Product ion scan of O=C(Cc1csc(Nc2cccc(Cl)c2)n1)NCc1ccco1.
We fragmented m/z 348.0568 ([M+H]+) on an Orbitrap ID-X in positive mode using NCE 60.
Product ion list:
m_z <- c(53.0384, 81.0332, 188.0403, 223.0093)
height <- c(15, 100, 5, 10)
label <- c("C4H5+", "C5H5O+", "C10H8N2S+", "C10H8ClN2S+")
